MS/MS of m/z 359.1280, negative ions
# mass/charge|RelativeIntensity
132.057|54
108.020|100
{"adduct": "[M+Cl]-", "neutral_mass": "324.1586", "formula": "C18H20N4O2", "precursor_ion": "C18H20ClN4O2-", "rdbe": "11", "smiles": "C1CC(n2cc(NC(=O)Cn3ccc4ccccc43)cn2)CCO1", "instrument": "Orbitrap ID-X", "collision_energy": "NCE 60"}
